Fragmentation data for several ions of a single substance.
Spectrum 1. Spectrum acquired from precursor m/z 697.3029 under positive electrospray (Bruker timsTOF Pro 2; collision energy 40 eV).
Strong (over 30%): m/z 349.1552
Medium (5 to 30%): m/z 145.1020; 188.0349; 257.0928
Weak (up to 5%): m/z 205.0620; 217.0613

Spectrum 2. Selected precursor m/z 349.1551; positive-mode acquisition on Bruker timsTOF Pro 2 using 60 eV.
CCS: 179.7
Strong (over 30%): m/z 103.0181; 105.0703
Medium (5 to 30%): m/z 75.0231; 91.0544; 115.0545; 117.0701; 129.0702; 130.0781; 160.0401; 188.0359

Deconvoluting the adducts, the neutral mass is 348.1478 from 697.3029 as [2M+H]+; 348.1478 from 349.1551 as [M+H]+.
Question: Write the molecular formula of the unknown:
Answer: C21H20N2O3
Question: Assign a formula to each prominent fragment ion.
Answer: from the [M+H]+ precursor, 188.0359 C10H6NO3+; 130.0781 C10H10+; 105.0703 C8H9+; 103.0181 C7H3O+; 75.0231 C6H3+
Question: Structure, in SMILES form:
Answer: Cc1ccc(C2CCCN2C(=O)c2ccc3c(c2)C(=O)N(C)C3=O)cc1
